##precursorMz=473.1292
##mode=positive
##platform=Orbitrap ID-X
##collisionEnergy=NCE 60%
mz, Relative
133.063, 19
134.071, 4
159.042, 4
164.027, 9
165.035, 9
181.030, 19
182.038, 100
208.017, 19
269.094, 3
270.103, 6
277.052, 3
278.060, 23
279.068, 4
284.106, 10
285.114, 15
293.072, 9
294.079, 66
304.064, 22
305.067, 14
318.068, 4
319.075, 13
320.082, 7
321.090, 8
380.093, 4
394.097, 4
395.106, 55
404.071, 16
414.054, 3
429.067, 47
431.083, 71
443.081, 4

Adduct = [M+H]+
Precursor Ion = C27H23Cl2N4+
Fragments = 431.083 C24H17Cl2N4+, 429.067 C24H15Cl2N4+, 395.106 C24H16ClN4+, 304.064 C18H11ClN3+, 285.114 C18H13N4+
Neutral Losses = C3H6 (propene) to 431.083
Formula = C27H22Cl2N4
Class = Organoheterocyclic compounds > Diazanaphthalenes > Benzodiazines
Smiles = CC(C)N=c1cc2n(-c3ccc(Cl)cc3)c3ccccc3nc-2cc1Nc1ccc(Cl)cc1
Name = clofazimine
